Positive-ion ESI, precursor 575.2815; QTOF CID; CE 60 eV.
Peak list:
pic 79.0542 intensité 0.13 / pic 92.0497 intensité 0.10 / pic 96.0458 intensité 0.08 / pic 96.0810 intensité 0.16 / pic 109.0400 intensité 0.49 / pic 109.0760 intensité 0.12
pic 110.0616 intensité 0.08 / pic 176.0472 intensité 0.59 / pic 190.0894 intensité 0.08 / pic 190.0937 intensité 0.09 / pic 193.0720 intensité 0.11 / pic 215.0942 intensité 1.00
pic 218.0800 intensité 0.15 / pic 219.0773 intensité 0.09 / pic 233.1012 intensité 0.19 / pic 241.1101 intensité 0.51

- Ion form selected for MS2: [2M+H]+
- State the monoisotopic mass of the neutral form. 287.1382
- Deduce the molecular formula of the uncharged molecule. C14H17N5O2
- What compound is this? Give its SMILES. Cn1ccc(-c2cc(C(=O)NC3CC4(C3)CC4N)no2)n1
